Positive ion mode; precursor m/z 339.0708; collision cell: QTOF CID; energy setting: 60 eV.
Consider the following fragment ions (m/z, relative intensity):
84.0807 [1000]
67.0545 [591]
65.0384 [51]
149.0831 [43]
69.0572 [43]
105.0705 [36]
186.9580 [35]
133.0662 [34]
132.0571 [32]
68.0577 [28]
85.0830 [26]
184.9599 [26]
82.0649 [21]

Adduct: [M+H]+
Formula: C15H19BrN2O2
Smiles: C1CC(C(N)C(=O)N2CCOc3ccc(Br)cc3C2)C1
